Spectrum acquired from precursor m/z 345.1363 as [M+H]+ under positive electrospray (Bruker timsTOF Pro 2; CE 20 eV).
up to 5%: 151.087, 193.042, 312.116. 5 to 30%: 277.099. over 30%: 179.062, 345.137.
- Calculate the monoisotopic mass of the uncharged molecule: 344.1285
- Peak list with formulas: 277.099 C14H14FN2O3+, 179.062 C9H8FN2O+
- Which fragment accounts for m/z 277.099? C14H14FN2O3+
- Formula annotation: C17H17FN4O3
- How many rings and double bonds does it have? 11
- Functional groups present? methoxy; benzene ring; imidazole; aryl fluoride
- Which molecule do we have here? 3-(4-fluoro-3-methoxyphenyl)-5-[(2S,3S)-3-[(1H-imidazol-1-yl)methyl]oxolan-2-yl]-1,2,4-oxadiazole
- Please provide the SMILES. COc1cc(-c2noc(C3OCCC3Cn3ccnc3)n2)ccc1F
